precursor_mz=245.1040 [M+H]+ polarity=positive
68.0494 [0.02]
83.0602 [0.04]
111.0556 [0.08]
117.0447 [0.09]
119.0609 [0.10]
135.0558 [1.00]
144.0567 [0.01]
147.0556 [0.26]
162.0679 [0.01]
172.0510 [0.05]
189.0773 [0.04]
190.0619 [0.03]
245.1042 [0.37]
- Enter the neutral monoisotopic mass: 244.0960
- Which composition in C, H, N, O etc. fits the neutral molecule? C12H12N4O2
- Fragmentation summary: 147.0556 C8H7N2O+; 135.0558 C7H7N2O+; 119.0609 C7H7N2+
- Functional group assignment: nitrile; pyridine
- Name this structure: 1-[(5-ethyl-1,2,4-oxadiazol-3-yl)methyl]-4-methyl-2-oxo-1,2-dihydropyridine-3-carbonitrile
- What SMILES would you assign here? CCc1nc(Cn2ccc(C)c(C#N)c2=O)no1
- Instrument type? Bruker timsTOF Pro 2
- Energy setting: 20 eV
- Collision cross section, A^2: 154.0
